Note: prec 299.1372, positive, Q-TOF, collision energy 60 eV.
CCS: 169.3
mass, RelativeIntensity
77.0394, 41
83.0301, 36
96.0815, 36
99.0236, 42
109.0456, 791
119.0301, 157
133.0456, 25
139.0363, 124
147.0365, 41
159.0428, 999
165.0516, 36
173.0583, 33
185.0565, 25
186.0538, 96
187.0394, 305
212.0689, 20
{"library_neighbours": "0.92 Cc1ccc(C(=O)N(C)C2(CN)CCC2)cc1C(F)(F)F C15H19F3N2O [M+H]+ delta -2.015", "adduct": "[M+H]+", "formula": "C15H17F3N2O", "precursor_ion": "C15H18F3N2O+", "smiles": "Cc1ccc(C(=O)N2CC3CC2(CN)C3)cc1C(F)(F)F"}
